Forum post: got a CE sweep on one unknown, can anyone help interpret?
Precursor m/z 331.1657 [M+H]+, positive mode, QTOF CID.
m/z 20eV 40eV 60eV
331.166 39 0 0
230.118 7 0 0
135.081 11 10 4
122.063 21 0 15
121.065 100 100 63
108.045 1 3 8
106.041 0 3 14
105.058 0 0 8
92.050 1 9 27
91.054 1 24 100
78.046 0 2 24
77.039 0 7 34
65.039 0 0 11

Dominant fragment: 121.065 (C8H9O+) at low energy, 91.054 (C7H7+) at high energy.
FRAGMENTS: 135.081 C9H11O+, 122.063 C7H8NO+, 121.065 C8H9O+, 106.041 C7H6O+, 92.050 C6H6N+, 91.054 C7H7+, 78.046 C6H6+, 77.039 C6H5+
FORMULA: C18H22N2O4
SMILES: COc1cccc(COC(C)C(=O)NCc2cccnc2OC)c1
NAME: 2-[(3-methoxyphenyl)methoxy]-N-[(2-methoxypyridin-3-yl)methyl]propanamide
